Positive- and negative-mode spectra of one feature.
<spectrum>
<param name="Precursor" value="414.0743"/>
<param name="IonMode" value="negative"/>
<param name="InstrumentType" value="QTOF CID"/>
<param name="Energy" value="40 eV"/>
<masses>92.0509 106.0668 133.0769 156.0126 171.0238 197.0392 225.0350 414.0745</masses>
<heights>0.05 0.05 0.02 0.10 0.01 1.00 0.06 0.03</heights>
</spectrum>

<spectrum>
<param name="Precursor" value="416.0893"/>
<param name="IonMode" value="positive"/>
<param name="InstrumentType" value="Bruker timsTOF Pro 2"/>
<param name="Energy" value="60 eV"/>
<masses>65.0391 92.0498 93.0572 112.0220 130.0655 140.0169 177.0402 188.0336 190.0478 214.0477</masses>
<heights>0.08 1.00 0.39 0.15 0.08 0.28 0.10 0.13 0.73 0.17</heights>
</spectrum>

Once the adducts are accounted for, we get 415.0816 from 414.0743 as [M-H]-, 415.0820 from 416.0893 as [M+H]+.
Question: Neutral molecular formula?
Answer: C17H16F3N3O4S
Question: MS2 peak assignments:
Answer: from the [M+H]+ precursor, 214.0477 C10H7F3NO+, 190.0478 C8H7F3NO+, 140.0169 C6H6NOS+, 93.0572 C6H7N+, 92.0498 C6H6N+
Question: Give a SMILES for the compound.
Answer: Cc1ccc(S(=O)(=O)NC2CCN(c3cccc(OC(F)(F)F)c3)C2=O)cn1
